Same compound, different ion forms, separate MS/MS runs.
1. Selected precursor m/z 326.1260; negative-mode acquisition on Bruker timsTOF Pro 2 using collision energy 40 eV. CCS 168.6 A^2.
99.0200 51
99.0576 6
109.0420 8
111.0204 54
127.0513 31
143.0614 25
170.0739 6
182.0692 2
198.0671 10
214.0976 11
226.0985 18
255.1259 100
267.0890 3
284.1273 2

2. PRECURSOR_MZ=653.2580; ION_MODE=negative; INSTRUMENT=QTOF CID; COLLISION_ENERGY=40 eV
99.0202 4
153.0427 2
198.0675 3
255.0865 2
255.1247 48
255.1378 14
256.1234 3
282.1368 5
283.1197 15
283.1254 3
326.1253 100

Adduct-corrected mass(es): 327.1333 from 326.1260 as [M-H]-; 327.1326 from 653.2580 as [2M-H]-.
formula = C16H17N5O3
fragments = from the [2M-H]- precursor, 326.1253 C16H16N5O3-, 283.1197 C15H15N4O2-, 282.1368 C15H16N5O-, 255.1247 C14H15N4O-, 99.0202 C3H3N2O2-
smiles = c1cc(-c2ccn[nH]2)ccc1CNC(=O)CCC1NC(=O)NC1=O
